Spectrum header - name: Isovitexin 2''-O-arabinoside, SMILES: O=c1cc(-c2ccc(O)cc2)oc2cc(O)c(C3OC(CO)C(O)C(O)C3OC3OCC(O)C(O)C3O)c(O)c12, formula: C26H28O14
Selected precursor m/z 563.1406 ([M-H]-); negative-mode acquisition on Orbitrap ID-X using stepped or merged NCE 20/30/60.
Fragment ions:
59.013 <60>; 71.014 <25>; 89.024 <35>; 175.003 <14>; 281.044 <9>; 293.044 <100>; 413.086 <50>; 563.139 <23>
